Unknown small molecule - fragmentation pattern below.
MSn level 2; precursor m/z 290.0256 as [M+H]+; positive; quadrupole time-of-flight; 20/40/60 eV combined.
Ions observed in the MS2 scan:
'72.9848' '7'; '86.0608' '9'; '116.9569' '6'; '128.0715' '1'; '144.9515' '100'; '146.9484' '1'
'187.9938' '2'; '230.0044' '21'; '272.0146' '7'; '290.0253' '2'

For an [M+H]+ ion, the uncharged species has mass 290.0256 - 1.0073 = 289.0183 Da.
53 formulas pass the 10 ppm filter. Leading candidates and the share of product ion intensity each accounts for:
C7H13FNO6PS -0.7 ppm, 95%
C11H12ClNO4S +2.7 ppm, 100%
C10H12NO5PS +3.3 ppm, 95%
C8H14F2NO2PS2 +4.0 ppm, 95%
C9H9ClFN5OS -5.9 ppm, 94%
Looks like C11H12ClNO4S is the answer: fragments fit, +2.7 ppm, RDBE 6.
Assign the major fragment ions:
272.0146 C11H11ClNO3S+, loss of water (H2O)
230.0044 C9H9ClNO2S+, loss of acetic acid (C2H4O2)
144.9515 C5H2ClOS+, loss of C6H11NO3
116.9569 C4H2ClS+, loss of C7H11NO4
86.0608 C4H8NO+, loss of C7H5ClO3S
Output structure O=C(O)CC1COCCN1C(=O)c1ccc(Cl)s1, formula C11H12ClNO4S.
